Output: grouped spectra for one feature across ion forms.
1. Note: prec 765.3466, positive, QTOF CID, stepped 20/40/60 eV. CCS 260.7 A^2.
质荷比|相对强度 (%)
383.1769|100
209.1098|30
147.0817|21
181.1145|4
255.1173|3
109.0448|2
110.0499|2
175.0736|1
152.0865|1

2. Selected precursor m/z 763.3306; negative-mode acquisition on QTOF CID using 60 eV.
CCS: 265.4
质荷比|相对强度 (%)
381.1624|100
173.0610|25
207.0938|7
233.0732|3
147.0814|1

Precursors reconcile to 382.1697 from 765.3466 as [2M+H]+; 382.1689 from 763.3306 as [2M-H]-.
Formula	C22H23FN2O3
Fragments	from the [2M+H]+ precursor, 383.1769 C22H24FN2O3+
Smiles	O=C1CN(C(=O)C2CCCc3c(O)cccc32)CCN1Cc1cccc(F)c1
